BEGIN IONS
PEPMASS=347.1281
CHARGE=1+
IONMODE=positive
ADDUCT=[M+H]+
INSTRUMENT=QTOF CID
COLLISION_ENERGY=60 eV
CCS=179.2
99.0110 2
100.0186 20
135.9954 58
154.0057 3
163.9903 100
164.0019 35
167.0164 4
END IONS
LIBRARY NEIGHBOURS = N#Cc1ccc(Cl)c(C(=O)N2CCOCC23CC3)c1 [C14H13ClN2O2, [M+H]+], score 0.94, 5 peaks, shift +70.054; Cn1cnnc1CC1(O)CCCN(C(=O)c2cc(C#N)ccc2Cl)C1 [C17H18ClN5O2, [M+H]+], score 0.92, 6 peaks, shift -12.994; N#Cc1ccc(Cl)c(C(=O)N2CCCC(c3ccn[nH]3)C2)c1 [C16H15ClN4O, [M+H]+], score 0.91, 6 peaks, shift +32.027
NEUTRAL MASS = 346.1197
FORMULA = C17H19ClN4O2
FRAGMENTS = 163.9903 C8H3ClNO+; 135.9954 C7H3ClN+; 100.0186 C7H2N+
SMILES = CC(C)N1C(=O)NC2CN(C(=O)c3cc(C#N)ccc3Cl)CCC21
NAME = 3-[(3aR,7aS)-2-oxo-1-(propan-2-yl)-octahydro-1H-imidazo[4,5-c]pyridine-5-carbonyl]-4-chlorobenzonitrile
